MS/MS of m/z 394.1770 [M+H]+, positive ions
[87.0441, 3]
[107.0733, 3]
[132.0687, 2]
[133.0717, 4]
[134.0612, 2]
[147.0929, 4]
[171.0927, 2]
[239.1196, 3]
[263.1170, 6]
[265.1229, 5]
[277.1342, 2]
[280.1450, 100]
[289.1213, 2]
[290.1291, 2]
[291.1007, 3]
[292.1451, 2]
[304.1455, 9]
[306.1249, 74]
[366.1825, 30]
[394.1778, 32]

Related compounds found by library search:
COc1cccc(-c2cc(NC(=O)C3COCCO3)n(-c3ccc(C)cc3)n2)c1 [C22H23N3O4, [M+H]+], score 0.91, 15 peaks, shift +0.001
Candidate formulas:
C20H28NO5P (-2.0 ppm), C22H23N3O4 (+2.2 ppm), C11H29ClFN7O3S (-7.1 ppm), C25H25ClFN (+9.6 ppm); 100 CHNOPSFCl formulas within 10 ppm
What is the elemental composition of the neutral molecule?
C22H23N3O4
Q: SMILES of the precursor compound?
COc1ccc(-c2cc(NC(=O)C3COCCO3)n(-c3cccc(C)c3)n2)cc1
Instrument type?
Bruker timsTOF Pro 2
CE:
40 eV
CCS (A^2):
201.8
